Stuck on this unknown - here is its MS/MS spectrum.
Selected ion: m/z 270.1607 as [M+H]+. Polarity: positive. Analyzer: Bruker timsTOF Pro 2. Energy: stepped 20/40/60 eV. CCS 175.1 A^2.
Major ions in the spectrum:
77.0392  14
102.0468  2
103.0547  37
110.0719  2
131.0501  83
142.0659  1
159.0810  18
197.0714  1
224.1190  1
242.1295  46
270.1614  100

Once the [M+H]+ adduct is accounted for, M = 270.1607 - 1.0073 = 269.1534 Da.
Mass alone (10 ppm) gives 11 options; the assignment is C16H19N3O, error +2.3 ppm, RDBE 9.
Formulas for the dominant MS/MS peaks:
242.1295 C14H16N3O+, loss of ethylene (C2H4)
159.0810 C11H11O+, loss of C5H9N3
131.0501 C9H7O+, loss of C7H13N3
103.0547 C8H7+, loss of C8H13N3O
77.0392 C6H5+, loss of C10H15N3O; phenyl
Fragment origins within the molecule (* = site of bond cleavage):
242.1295 *n1cc(NC(=O)c2ccc(C3CCC3)cc2)cn1
159.0810 *C(=O)c1ccc(C2CCC2)cc1
77.0392 *c1ccc(*)cc1
Answer: C16H19N3O, CCn1cc(NC(=O)c2ccc(C3CCC3)cc2)cn1
